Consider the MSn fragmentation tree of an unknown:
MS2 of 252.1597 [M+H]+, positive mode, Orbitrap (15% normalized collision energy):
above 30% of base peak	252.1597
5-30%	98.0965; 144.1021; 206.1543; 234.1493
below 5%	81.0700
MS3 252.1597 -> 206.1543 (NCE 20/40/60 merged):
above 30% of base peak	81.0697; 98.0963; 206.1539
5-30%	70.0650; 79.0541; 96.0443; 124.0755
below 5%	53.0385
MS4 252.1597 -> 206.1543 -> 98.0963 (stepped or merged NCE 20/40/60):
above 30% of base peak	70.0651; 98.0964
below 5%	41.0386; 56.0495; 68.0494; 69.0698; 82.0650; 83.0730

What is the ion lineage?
C14H22NO3+ -(CH2O2)-> C13H20NO+ -(C7H8O)-> C6H12N+
{"formula": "C14H21NO3", "smiles": "CC1(C(=O)O)CCCN(C(=O)C2CC=CCC2)C1"}
